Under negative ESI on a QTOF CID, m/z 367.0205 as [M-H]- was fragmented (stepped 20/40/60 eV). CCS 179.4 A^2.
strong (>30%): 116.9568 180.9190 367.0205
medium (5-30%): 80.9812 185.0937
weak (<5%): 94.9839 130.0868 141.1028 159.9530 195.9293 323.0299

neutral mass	368.0267
precursor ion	C12H16ClN2O5S2-
formula	C12H17ClN2O5S2
rdbe	5
groups	carboxylic acid, amide, sulfonamide, thiophene, aryl chloride
name	(2S)-2-[2-(5-chlorothiophene-2-sulfonamido)acetamido]hexanoic acid
smiles	CCCCC(NC(=O)CNS(=O)(=O)c1ccc(Cl)s1)C(=O)O
